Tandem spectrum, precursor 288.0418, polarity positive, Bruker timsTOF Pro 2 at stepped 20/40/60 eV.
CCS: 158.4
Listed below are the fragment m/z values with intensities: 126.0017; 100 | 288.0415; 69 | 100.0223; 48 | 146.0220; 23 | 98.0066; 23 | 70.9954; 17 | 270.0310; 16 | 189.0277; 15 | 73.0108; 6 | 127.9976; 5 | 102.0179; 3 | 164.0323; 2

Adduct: [M+H]+
Candidate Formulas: C11H8F3N3OS (+1.8 ppm), C10H13ClF3NOS (-4.6 ppm), C11H11FNO5P (-4.8 ppm), C8H9N5O5S (+7.3 ppm); 49 CHNOPSFCl formulas within 10 ppm
Formula: C11H8F3N3OS
Fragments: 270.0310 C11H7F3N3S+; 189.0277 C7H4F3N2O+; 146.0220 C6H3F3N+; 126.0017 C5H4NOS+
Groups: amide; pyridine; thiazole; trifluoromethyl
Name: 4-methyl-N-[4-(trifluoromethyl)pyridin-2-yl]-1,3-thiazole-5-carboxamide
Smiles: N(C(=O)c1scnc1C)c1cc(C(F)(F)F)ccn1
